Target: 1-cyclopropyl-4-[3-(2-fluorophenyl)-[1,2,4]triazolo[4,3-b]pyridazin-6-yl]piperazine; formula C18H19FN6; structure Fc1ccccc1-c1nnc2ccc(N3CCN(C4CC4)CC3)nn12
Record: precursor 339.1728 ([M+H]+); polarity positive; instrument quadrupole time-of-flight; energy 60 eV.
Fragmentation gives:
Ion m/z	norm. int.	annotation
79.0303	57
80.0509	41	C5H6N+
102.0353	22
105.0459	18
107.0609	22
117.0455	18
119.0609	19
122.0413	44
140.0503	30
186.0593	17
215.0739	100	C11H8FN4+
256.1006	52	C13H11FN5+
Ion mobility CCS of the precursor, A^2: 178.6
